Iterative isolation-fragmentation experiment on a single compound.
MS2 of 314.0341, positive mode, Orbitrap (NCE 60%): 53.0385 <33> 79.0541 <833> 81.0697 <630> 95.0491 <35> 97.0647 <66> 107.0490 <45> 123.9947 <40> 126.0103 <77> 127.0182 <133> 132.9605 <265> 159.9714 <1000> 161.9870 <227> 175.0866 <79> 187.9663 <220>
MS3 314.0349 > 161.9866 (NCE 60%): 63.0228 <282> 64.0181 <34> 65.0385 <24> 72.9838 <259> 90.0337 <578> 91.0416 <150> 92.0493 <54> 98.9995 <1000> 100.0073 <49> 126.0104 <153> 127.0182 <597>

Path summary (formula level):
C14H14Cl2NO3+ -(C8H8O3)-> C6H6Cl2N+
ADDUCT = [M+H]+
FORMULA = C14H13Cl2NO3
SMILES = O=C(O)C1CC=CCC1C(=O)Nc1cc(Cl)ccc1Cl
